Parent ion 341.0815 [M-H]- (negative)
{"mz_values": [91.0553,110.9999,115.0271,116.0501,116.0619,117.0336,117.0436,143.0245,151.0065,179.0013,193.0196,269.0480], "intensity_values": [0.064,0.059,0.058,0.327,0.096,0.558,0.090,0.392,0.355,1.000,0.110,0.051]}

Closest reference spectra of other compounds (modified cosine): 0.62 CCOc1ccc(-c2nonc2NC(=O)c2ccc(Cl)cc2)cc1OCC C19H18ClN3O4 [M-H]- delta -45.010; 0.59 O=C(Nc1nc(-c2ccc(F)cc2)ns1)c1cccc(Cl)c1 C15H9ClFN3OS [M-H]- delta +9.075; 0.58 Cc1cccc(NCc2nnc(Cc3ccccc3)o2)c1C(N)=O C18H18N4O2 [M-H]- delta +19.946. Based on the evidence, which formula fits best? C17H15ClN4O2. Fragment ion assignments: 151.0065 C7H4ClN2-, 110.9999 C6H4Cl-, 91.0553 C7H7-. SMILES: NC(=O)c1cc(Cl)ccc1NCc1nnc(Cc2ccccc2)o1. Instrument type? Bruker timsTOF Pro 2. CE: 60 eV. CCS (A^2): 179.5.
